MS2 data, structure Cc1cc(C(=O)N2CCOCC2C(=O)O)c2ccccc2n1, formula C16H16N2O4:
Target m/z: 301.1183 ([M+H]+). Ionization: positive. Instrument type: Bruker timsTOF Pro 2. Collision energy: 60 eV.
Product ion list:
tall (> 30 %): 143.0733	144.0808 | medium (5–30 %): 77.0391	103.0547	115.0546	128.0506	129.0578	142.0656	157.0886	158.0960	160.0759	168.0801	170.0926	183.0918	188.0709 | short (≤ 5 %): 117.0575	130.0651	156.0791	172.0761
CCS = 169.9
